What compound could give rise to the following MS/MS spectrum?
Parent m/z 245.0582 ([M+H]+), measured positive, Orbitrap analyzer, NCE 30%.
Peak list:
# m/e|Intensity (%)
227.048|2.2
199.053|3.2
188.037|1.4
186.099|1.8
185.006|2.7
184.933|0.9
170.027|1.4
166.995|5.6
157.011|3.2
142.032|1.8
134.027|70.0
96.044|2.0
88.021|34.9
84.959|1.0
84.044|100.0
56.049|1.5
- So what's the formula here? C9H12N2O4S
- Enter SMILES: C1(C(=O)O)CSCN1C(=O)C1CCC(=O)N1
- Which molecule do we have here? Pidotimod
